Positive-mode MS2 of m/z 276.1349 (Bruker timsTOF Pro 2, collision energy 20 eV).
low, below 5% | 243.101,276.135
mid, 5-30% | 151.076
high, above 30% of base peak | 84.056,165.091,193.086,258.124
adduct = [M+H]+
neutral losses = H2O (water) to 258.124
formula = C14H17N3O3
smiles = COc1cc(CCC(=O)Nc2cc[nH]n2)cc(OC)c1
